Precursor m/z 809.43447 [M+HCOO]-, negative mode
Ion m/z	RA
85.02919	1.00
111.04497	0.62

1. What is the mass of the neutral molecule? 764.4347
2. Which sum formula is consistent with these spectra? C41H64O13
3. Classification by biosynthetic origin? Terpenoids; Steroids
4. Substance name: digitoxin
5. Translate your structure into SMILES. CC1OC(OC2C(O)CC(OC3C(O)CC(OC4CCC5(C)C(CCC6C5CCC5(C)C(C7=CC(=O)OC7)CCC65O)C4)OC3C)OC2C)CC(O)C1O
6. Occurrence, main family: Plantaginaceae
7. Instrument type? Orbitrap ID-X
8. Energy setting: 30% (normalized)
